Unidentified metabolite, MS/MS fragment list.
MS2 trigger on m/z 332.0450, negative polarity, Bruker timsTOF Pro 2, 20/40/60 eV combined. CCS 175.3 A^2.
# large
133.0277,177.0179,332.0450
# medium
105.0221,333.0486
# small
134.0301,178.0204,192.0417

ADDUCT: [M-H]-
PRECURSOR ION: C15H11ClN3O4-
FORMULA: C15H12ClN3O4
RDBE: 11
GROUPS: ester; methoxy; benzene ring; pyridine; aryl chloride
NAME: (2-chloro-5-methoxyphenyl)methyl 3-oxo-2H,3H-[1,2,4]triazolo[4,3-a]pyridine-6-carboxylate
SMILES: COc1ccc(Cl)c(COC(=O)c2ccc3n[nH]c(=O)n3c2)c1
